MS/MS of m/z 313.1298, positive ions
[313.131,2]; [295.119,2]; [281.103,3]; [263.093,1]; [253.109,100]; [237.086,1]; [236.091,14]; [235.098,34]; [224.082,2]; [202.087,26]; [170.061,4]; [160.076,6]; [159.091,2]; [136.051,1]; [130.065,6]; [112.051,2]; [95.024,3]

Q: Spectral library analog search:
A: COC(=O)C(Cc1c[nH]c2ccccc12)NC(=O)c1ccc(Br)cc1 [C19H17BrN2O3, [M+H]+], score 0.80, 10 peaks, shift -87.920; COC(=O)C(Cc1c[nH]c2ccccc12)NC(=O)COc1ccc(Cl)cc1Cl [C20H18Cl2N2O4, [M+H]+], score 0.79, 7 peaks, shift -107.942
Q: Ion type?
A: [M+H]+
Q: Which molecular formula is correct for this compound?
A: C16H16N4O3
Q: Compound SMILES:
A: C(=O)(OC)C(Cc1c[nH]c2ccccc12)NC(=O)c1cc[nH]n1
Q: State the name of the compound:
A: methyl 3-(1H-indol-3-yl)-2-[(1H-pyrazol-3-yl)formamido]propanoate
Q: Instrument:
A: Bruker timsTOF Pro 2
Q: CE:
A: 20 eV
Q: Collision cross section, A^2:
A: 166.6
